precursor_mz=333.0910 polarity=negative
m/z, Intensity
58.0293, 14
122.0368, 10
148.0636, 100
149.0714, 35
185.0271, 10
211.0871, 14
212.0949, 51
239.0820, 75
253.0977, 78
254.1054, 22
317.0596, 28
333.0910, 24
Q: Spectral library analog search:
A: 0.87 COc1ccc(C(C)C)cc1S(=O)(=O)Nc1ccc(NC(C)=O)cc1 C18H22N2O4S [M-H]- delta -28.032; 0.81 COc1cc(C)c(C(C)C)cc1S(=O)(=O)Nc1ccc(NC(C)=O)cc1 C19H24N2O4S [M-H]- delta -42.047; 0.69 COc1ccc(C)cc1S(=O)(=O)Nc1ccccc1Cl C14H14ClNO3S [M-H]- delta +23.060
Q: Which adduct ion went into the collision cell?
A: [M-H]-
Q: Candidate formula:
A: C16H18N2O4S
Q: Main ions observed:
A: 317.0596 C15H13N2O4S-; 185.0271 C8H9O3S-; 149.0714 C8H9N2O-; 148.0636 C8H8N2O-; 58.0293 C2H4NO-
Q: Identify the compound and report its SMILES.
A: COc1ccc(C)cc1S(=O)(=O)Nc1ccc(NC(C)=O)cc1
Q: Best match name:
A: N-(4-{[(2-methoxy-5-methylphenyl)sulfonyl]amino}phenyl)acetamide
Q: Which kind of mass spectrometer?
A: Orbitrap ID-X
Q: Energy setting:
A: 45% (normalized)
